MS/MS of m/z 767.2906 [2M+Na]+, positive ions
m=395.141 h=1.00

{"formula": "C18H18F2N6O", "instrument": "Bruker timsTOF Pro 2", "collision_energy": "20/40/60 eV combined", "ccs": "265.2"}
